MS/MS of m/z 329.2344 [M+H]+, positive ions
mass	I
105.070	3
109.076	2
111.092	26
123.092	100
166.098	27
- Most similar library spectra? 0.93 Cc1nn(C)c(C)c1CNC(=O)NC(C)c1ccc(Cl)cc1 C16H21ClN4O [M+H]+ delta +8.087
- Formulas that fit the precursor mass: C11H30ClFN8 (+1.6 ppm), C19H28N4O (+2.5 ppm), C17H33N2O2P (-2.6 ppm), C19H36S2 (+3.9 ppm), C13H30F2N4O3 (-4.5 ppm); 13 CHNOPSFCl formulas within 10 ppm
- Top-ranked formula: C19H28N4O
- Enter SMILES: C(NC(=O)NCc1c(C)nn(C)c1C)c1ccccc1CC(C)C
- Instrument: Bruker timsTOF Pro 2
- Collision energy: 40 eV
- CCS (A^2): 183.5
